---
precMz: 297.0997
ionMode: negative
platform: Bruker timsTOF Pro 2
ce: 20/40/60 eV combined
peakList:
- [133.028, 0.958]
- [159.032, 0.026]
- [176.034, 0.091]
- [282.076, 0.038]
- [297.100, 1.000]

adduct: [M-H]-
neutral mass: 298.1066
fragments: 282.076 C14H10N4O3-, 133.028 C8H5O2-
neutral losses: CH3 (a methyl radical) to 282.076
formula: C15H14N4O3
rdbe: 11
smiles: COc1ccc(CNC(=O)c2cnc3[nH]c(=O)[nH]c3c2)cc1
